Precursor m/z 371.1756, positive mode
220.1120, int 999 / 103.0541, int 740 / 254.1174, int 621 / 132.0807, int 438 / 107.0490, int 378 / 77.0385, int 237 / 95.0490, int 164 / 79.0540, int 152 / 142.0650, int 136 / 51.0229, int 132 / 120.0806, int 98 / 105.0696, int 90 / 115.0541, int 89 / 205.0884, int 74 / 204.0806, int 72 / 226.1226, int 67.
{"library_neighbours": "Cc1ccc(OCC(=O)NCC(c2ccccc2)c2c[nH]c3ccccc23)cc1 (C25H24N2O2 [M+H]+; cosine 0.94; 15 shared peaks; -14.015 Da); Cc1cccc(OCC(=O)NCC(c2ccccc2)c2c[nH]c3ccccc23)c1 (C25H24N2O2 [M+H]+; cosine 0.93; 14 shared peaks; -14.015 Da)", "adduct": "[M+H]+", "formula": "C24H22N2O2", "rdbe": "15", "smiles": "O=C(COc1ccccc1)NCC(c1ccccc1)c1c[nH]c2ccccc12", "instrument": "Orbitrap ID-X, MSn scans merged into one pseudo-MS2", "collision_energy": "merged NCE 15/20/40/60"}
